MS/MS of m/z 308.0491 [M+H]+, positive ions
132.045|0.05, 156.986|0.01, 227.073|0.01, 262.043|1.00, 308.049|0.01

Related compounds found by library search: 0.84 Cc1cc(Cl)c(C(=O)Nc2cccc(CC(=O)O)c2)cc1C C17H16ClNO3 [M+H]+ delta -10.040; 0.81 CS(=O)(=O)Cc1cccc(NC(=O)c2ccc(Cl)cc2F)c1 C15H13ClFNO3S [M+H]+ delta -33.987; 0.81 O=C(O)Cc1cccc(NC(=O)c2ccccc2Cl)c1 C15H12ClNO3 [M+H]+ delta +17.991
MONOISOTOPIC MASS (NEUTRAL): 307.0411
Elemental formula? C15H11ClFNO3
What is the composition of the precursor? C15H12ClFNO3+
Fragmentation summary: 262.043 C14H10ClFNO+, 132.045 C8H6NO+
Moieties: carboxylic acid, amide, benzene ring, aryl fluoride, aryl chloride
Best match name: 2-[3-(2-chloro-4-fluorobenzamido)phenyl]acetic acid
Proposed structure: O=C(O)Cc1cccc(NC(=O)c2ccc(F)cc2Cl)c1
MS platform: Bruker timsTOF Pro 2
Collision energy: 20 eV
Collision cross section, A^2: 163.8
